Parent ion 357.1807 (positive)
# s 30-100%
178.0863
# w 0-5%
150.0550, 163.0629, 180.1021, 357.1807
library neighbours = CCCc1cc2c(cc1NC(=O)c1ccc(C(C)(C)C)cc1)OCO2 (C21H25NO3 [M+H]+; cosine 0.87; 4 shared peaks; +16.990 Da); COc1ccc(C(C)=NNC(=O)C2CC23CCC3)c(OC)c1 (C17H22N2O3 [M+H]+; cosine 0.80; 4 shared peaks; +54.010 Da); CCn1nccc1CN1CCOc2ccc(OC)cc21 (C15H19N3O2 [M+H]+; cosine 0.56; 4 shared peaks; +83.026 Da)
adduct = [M+H]+
candidate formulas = C20H24N2O4 (-0.5 ppm), C13H30ClN4O3P (-2.8 ppm), C19H27F2O2P (+4.9 ppm); 29 CHNOPSFCl formulas within 5 ppm
formula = C20H24N2O4
fragments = 178.0863 C10H12NO2+
groups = methoxy, benzene ring
smiles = COc1ccc(C(C)=NN=C(C)c2ccc(OC)cc2OC)c(OC)c1
instrument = Orbitrap ID-X
collision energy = NCE 30%
